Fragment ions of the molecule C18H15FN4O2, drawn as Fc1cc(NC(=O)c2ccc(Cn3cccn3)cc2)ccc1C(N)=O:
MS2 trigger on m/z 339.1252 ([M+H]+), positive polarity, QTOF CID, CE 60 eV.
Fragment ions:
77.039 12
79.055 9
89.039 78
90.047 100
105.034 46
106.066 21
116.050 11
118.042 24
130.065 7
134.061 41
157.077 11
185.066 4
CCS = 168.2
